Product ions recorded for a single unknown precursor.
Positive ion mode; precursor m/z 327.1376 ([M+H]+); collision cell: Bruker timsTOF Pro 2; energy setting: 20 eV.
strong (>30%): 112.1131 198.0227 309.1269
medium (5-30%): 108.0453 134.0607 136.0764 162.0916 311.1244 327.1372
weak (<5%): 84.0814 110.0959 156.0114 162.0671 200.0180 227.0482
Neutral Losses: H2O (water) to 309.1269
Formula: C15H22N2O4S
Groups: amide, alcohol, sulfonamide, benzene ring, piperidine
Name: N-(4-{[2-(1-hydroxyethyl)piperidin-1-yl]sulfonyl}phenyl)acetamide
Smiles: CC(=O)Nc1ccc(S(=O)(=O)N2CCCCC2C(C)O)cc1
